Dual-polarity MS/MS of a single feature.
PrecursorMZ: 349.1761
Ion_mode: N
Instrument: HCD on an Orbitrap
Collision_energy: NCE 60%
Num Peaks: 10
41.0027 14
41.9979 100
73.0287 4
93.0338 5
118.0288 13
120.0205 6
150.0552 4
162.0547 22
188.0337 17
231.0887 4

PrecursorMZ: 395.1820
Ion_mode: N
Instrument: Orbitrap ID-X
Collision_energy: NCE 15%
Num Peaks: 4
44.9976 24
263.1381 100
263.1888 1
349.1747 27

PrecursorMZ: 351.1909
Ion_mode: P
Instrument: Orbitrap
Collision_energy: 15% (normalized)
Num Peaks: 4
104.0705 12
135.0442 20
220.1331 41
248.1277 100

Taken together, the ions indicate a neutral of 350.1834 from 349.1761 as [M-H]-; 350.1838 from 395.1820 as [M+HCOO]-; 350.1836 from 351.1909 as [M+H]+.
Neutral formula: C18H26N2O5. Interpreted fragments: from the [M+HCOO]- precursor, 44.9976 CHO2-. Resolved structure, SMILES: COC(=O)CCNC(=O)C(CC(C)C)NC(=O)c1ccc(OC)cc1.
